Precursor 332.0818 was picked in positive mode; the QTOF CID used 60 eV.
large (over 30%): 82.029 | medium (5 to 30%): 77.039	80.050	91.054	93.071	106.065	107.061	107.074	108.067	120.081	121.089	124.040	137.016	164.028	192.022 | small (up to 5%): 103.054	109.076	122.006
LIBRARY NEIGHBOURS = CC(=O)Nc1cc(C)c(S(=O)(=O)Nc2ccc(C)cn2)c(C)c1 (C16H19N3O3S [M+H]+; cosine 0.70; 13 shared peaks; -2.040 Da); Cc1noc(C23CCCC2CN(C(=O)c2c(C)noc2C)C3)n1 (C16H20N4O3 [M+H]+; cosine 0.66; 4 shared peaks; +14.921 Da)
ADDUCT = [M+H]+
CANDIDATE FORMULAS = C14H13N5O3S (+1.9 ppm), C13H17NO7S (+5.9 ppm), C14H13F4N3S (-6.4 ppm), C13H16Cl2FN5 (-6.5 ppm), C9H19FN3O5PS (-6.6 ppm); 79 CHNOPSFCl formulas within 10 ppm
FORMULA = C14H13N5O3S
FRAGMENTS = 124.040 C6H6NO2+, 82.029 C4H4NO+, 80.050 C5H6N+
SMILES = N(C(=O)c1c(C)noc1C)c1nc(-c2c[nH]c(C(N)=O)c2)cs1
